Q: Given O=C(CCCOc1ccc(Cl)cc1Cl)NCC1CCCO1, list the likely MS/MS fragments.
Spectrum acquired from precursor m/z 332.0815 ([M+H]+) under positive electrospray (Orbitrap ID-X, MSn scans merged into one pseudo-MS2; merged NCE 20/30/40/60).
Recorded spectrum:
Peak m/z, RA, Annotation
41.039, 7, C3H5+
43.018, 12, C2H3O+
56.049, 13, C3H6N+
57.070, 11, C4H9+
67.054, 20, C5H7+
69.033, 34, C4H5O+
85.065, 38, C5H9O+
86.060, 16, C4H8NO+
102.091, 100, C5H12NO+
170.117, 50, C9H16NO2+
230.997, 11, C10H9Cl2O2+
332.082, 61, C15H20Cl2NO3+
